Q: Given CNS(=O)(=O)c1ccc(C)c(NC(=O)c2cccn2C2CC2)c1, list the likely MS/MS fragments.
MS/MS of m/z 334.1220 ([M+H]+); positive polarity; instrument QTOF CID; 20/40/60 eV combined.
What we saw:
334.122 ... 19 [C16H20N3O3S+], 241.101 ... 10, 239.118 ... 18 [C15H15N2O+], 224.094 ... 7 [C14H12N2O+], 223.086 ... 7 [C14H11N2O+], 198.079 ... 5 [C12H10N2O+], 197.075 ... 7, 184.075 ... 7, 172.076 ... 16, 146.097 ... 11, 144.082 ... 10, 134.061 ... 56 [C8H8NO+], 131.074 ... 6, 108.082 ... 100 [C7H10N+], 106.066 ... 39 [C7H8N+], 94.029 ... 6 [C5H4NO+], 93.058 ... 8 [C6H7N+], 80.050 ... 13 [C5H6N+], 79.055 ... 19, 77.039 ... 12 [C6H5+]
